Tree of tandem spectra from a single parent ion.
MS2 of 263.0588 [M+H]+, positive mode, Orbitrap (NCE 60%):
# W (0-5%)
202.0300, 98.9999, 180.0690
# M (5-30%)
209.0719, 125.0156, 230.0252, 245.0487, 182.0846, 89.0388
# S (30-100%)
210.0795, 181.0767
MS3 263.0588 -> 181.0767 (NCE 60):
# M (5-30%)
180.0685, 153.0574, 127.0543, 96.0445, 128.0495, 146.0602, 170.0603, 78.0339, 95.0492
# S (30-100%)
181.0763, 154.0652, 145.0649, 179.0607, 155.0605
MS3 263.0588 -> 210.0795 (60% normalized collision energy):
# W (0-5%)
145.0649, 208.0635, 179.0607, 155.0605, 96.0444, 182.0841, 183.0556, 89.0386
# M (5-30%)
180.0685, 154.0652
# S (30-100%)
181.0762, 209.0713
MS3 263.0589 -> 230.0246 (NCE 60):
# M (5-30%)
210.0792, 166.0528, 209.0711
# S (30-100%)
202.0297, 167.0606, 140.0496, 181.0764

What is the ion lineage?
C13H12ClN2O2+ -(CH3ClO2)-> C12H9N2+
C13H12ClN2O2+ -(ClH2O)-> C13H10N2O+
C13H12ClN2O2+ -(CH5O)-> C12H7ClN2O+
1. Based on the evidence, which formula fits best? C13H11ClN2O2
2. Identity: Clonixin
3. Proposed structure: Cc1c(Cl)cccc1Nc1ncccc1C(=O)O
